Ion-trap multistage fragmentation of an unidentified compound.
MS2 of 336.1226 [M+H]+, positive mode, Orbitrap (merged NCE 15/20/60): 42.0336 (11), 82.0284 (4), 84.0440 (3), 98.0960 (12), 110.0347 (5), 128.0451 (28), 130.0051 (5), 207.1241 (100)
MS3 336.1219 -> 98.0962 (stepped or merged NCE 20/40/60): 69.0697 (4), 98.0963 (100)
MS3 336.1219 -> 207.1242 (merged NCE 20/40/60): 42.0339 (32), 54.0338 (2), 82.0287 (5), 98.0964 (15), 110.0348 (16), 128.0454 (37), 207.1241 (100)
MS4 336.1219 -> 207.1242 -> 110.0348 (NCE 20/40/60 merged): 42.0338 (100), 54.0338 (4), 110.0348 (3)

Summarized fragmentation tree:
C15H19ClN5O2+ -(C9H7ClN4O2)-> C6H12N+
C15H19ClN5O2+ -(C5H4ClNO)-> C10H15N4O+ -(C6H11N)-> C4H4N3O+
- Based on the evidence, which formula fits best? C15H18ClN5O2
- Canonical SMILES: C1(COc2ccncc2Cl)CCN(C(=O)c2cn(C)nn2)CC1
